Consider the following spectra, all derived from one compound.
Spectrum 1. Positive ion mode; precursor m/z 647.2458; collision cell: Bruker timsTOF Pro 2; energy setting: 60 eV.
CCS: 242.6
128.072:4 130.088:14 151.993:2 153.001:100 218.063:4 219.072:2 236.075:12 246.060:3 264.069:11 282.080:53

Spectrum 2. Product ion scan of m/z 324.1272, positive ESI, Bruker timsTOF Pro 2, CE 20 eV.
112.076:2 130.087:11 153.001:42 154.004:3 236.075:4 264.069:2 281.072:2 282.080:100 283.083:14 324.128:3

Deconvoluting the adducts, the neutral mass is 323.1193 from 647.2458 as [2M+H]+; 323.1199 from 324.1272 as [M+H]+.
What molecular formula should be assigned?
C16H21NO4S
Formula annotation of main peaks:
from the [M+H]+ precursor, 282.080 C13H16NO4S+; 236.075 C12H14NO2S+; 153.001 C7H5O2S+; 130.087 C6H12NO2+
Identify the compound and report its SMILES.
CC(C)S(=O)c1ccc(C(=O)N2CCC(C)(C(=O)O)C2)cc1
